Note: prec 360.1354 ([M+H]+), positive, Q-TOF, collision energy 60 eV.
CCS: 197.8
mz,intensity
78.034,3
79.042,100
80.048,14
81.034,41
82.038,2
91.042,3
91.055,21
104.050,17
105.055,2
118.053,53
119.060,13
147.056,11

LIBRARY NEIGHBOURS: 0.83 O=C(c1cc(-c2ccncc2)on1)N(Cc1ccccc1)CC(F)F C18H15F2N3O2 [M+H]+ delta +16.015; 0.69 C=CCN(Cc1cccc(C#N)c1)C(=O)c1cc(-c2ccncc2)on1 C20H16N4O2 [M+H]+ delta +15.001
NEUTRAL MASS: 359.1270
CANDIDATE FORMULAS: C14H22F4NO3P (+2.2 ppm), C21H17N3O3 (+3.2 ppm), C15H28Cl2FNOS (+7.9 ppm), C18H19ClFN5 (-8.8 ppm); 84 CHNOPSFCl formulas within 10 ppm
FORMULA: C21H17N3O3
FRAGMENTS: 118.053 C7H6N2+, 104.050 C7H6N+, 91.055 C7H7+, 81.034 C5H5O+, 79.042 C5H5N+
GROUPS: amide; benzene ring; pyridine; furan
SMILES: o1nc(C(=O)N(Cc2ccccc2)Cc2ccco2)cc1-c1ccncc1
